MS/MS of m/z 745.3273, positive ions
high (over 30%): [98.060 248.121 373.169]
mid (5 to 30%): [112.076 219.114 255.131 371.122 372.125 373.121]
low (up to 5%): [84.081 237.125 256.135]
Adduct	[2M+H]+
Neutral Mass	372.1598
Formula	C19H21FN4O3
Diagnostic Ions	84.081 = tetrahydropyridinium (piperidine type)
Smiles	O=C1CCCC(C(=O)N2CCCC(c3nc(-c4ccc(F)cc4)no3)C2)N1
Name	(6R)-6-{3-[3-(4-fluorophenyl)-1,2,4-oxadiazol-5-yl]piperidine-1-carbonyl}piperidin-2-one
Instrument	Bruker timsTOF Pro 2
Collision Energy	60 eV
Ccs	252.3
